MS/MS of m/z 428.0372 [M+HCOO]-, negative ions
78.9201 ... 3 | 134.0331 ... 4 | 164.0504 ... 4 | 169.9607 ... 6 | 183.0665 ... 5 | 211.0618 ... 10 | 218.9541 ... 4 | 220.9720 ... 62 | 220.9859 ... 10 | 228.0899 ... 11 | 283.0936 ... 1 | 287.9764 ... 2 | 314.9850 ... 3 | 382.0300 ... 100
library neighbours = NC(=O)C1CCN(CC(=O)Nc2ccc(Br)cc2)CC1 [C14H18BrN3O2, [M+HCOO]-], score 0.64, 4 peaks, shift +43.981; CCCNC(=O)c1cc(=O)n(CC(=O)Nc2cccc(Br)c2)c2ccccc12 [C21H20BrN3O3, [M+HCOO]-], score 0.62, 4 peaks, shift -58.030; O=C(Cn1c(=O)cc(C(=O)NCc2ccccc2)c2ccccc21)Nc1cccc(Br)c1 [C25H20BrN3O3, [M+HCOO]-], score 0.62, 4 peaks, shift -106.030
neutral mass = 383.0382
formula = C17H14BrN5O
diagnostic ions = 78.9201 = bromide
name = 1-(4-bromophenyl)-N-(2-cyclopropylpyrimidin-5-yl)-1H-imidazole-4-carboxamide
smiles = c1cc(Br)ccc1-n1cnc(C(=O)Nc2cnc(C3CC3)nc2)c1
instrument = Bruker timsTOF Pro 2
collision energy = 40 eV
ccs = 198.7
